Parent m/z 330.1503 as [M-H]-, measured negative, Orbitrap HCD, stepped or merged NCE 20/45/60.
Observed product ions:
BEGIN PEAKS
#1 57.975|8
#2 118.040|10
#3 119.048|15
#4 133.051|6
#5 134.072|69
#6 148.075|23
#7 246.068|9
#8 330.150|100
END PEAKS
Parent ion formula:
C15H20N7S-
Fragment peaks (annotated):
246.068 C10H10N6S-
Which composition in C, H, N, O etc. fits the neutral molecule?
C15H21N7S
SMILES:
CC(C)c1cc(-c2nn3c(CN4CCCCC4)nnc3s2)n[nH]1
